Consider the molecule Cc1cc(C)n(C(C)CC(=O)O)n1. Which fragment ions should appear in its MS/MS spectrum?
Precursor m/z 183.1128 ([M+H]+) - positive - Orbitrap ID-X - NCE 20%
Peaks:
69.033 / 23 (C4H5O+)
87.044 / 4 (C4H7O2+)
97.076 / 100 (C5H9N2+)
123.092 / 7 (C7H11N2+)
137.107 / 6 (C8H13N2+)
165.102 / 47 (C9H13N2O+)
183.113 / 82 (C9H15N2O2+)
